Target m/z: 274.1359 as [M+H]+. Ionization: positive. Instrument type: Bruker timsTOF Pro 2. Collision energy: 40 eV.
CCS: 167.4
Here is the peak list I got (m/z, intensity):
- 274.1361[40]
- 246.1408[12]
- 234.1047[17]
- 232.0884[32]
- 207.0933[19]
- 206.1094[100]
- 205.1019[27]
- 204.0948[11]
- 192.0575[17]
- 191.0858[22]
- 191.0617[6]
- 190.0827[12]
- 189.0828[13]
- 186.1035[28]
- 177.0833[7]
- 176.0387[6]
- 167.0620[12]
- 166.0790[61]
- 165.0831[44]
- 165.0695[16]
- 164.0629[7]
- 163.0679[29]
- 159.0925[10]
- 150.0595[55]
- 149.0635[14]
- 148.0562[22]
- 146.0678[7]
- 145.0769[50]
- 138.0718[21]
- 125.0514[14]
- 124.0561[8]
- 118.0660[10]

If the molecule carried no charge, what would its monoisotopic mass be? 273.1277
Annotated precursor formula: C15H17FN3O+
What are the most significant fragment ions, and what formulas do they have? 234.1047 C12H13FN3O+; 232.0884 C12H11FN3O+; 206.1094 C11H13FN3+; 148.0562 C9H7FN+; 138.0718 C8H9FN+
Formula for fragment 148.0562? C9H7FN+
Interpret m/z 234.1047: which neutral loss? C3H4
Anyone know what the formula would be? C15H16FN3O
Which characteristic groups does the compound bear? amide, benzene ring, pyrazole, aryl fluoride
Molecular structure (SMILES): Cc1cc(C)n(-c2ccc(NC(=O)C3CC3)cc2F)n1
